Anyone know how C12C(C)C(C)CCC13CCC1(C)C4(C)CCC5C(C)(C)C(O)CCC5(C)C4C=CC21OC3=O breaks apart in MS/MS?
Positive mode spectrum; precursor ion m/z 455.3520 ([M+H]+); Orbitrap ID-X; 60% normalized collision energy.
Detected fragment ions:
189.164/272; 161.132/282; 159.116/346; 147.117/611; 145.101/333; 135.117/333; 133.101/887; 121.101/418; 119.085/1000; 109.101/334; 107.085/868; 105.070/675; 95.085/766; 93.070/481; 91.054/249; 81.070/379
